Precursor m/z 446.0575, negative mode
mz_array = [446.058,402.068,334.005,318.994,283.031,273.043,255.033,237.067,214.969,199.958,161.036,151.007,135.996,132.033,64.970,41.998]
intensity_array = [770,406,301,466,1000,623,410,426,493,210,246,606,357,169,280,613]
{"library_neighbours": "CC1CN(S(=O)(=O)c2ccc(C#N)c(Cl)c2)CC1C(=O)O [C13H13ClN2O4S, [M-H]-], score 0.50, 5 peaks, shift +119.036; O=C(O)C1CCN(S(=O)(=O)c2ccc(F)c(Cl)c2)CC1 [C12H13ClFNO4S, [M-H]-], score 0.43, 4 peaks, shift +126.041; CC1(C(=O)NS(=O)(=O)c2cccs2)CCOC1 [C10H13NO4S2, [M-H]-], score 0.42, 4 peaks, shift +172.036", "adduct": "[M-H]-", "neutral_mass": "447.0656", "formula": "C20H18ClN3O5S", "precursor_ion": "C20H17ClN3O5S-", "rdbe": "13", "name": "1-[4-CHLORO-3-(5-PHENYL-1,3,4-OXADIAZOL-2-YL)BENZENESULFONYL]PIPERIDINE-4-CARBOXYLIC ACID", "smiles": "O=C(O)C1CCN(S(=O)(=O)c2ccc(Cl)c(-c3nnc(-c4ccccc4)o3)c2)CC1", "instrument": "Orbitrap ID-X, MSn scans merged into one pseudo-MS2", "collision_energy": "NCE 20/40/45/60 merged"}
